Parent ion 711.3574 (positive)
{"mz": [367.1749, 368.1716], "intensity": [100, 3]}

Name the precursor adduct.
[2M+Na]+
Which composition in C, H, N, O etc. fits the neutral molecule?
C18H24N4O3
2D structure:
CCCc1cc(C(=O)N2CCC(Oc3cccnc3N(C)C)C2)no1
Instrument:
Bruker timsTOF Pro 2
CE:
40 eV
Collision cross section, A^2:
269.3
